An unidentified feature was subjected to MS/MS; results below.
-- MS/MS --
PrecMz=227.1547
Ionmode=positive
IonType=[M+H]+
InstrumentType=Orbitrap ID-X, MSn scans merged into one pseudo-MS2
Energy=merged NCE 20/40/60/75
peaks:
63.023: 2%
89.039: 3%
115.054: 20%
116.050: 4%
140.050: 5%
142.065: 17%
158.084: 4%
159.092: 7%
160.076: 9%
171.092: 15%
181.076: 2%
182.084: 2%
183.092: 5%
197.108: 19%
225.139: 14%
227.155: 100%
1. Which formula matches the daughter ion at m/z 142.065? C10H8N+
2. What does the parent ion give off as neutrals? C5H11N (piperidine) to 142.065
3. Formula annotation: C15H18N2
4. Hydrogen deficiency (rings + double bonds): 8
5. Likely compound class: Aminoquinolines and derivatives
6. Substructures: benzene ring, pyridine, piperidine
7. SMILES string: Cc1cc(N2CCCCC2)nc2ccccc12
